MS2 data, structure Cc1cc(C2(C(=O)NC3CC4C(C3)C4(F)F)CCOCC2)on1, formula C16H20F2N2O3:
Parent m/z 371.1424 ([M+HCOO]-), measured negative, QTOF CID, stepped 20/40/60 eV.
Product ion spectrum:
strong (>30%): 166.0872 325.1364
medium (5-30%): 108.0444 108.0806 136.0767
weak (<5%): 121.0532
